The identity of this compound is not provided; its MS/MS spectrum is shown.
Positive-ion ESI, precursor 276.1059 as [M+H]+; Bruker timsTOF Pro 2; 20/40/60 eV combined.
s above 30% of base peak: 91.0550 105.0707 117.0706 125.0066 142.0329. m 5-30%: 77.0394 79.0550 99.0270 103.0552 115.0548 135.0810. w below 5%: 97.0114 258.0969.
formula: C15H17NO2S
smiles: Cc1cscc1C(=O)NC(CCO)c1ccccc1
